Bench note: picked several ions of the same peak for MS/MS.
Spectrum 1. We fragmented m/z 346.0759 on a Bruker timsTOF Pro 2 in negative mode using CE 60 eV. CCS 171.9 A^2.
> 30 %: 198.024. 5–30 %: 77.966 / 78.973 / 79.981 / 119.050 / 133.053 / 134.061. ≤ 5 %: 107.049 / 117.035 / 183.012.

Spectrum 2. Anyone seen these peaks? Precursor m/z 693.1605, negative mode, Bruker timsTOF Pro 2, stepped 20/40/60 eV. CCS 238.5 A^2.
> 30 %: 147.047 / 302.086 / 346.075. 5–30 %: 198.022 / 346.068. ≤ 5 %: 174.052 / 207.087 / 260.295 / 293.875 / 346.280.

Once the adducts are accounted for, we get 347.0832 from 346.0759 as [M-H]-; 347.0839 from 693.1605 as [2M-H]-.
formula	C17H17NO5S
fragments	from the [2M-H]- precursor, 346.075 C17H16NO5S-; 302.086 C16H16NO3S-; 198.022 C8H8NO3S-; 147.047 C9H7O2-
smiles	O=C(O)c1ccccc1CCNS(=O)(=O)c1ccc2c(c1)CCO2
name	2-[2-(2,3-dihydro-1-benzofuran-5-sulfonamido)ethyl]benzoic acid
